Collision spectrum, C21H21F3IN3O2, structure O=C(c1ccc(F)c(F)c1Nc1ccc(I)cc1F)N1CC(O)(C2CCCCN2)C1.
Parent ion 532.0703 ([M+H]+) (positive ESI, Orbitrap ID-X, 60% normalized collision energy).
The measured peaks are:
{"peakList": {"55.054": [2.2, "C4H7+"], "56.049": [7.8, "C3H6N+"], "84.080": [59.9, "C5H10N+"], "95.085": [2.7, "C7H11+"], "110.096": [5.1, "C7H12N+"], "122.096": [6.0, "C8H12N+"], "140.107": [2.1, "C8H14NO+"], "157.133": [3.1, "C8H17N2O+"], "221.045": [3.0, "C12H6F3N+"], "249.040": [100.0, "C13H6F3NO+"]}}
